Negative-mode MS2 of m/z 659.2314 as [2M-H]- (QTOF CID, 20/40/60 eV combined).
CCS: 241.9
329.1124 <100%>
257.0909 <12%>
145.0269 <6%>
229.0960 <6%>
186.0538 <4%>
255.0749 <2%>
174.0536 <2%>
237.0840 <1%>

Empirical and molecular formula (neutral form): C15H17F3N2O3. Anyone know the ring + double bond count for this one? 7. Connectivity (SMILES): O=C(O)CCN1CCN(C(=O)c2ccc(C(F)(F)F)cc2)CC1. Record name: 3-{4-[4-(trifluoromethyl)benzoyl]piperazin-1-yl}propanoic acid.
